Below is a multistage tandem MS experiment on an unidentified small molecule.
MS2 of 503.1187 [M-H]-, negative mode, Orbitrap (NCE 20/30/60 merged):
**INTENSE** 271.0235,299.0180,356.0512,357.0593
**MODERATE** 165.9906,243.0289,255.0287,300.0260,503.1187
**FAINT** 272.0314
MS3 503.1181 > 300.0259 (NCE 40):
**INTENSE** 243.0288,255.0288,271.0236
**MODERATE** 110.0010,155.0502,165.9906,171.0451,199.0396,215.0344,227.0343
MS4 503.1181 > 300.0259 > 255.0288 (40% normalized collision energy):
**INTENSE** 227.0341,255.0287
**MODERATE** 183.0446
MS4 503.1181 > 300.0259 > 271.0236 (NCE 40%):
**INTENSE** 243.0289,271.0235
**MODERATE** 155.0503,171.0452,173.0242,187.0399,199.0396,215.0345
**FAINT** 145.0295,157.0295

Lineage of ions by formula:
C24H23O12- -(C9H15O5)-> C15H8O7- -(CHO2)-> C14H7O5-
C24H23O12- -(C9H15O5)-> C15H8O7- -(CHO)-> C14H7O6-
FORMULA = C24H24O12
CLASS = Flavonoids / Flavonoid glycosides
SMILES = COc1cc(O)c2c(=O)c(OC3OC(C)C(O)C(O)C3O)c(-c3ccc(O)cc3)oc2c1OC(C)=O
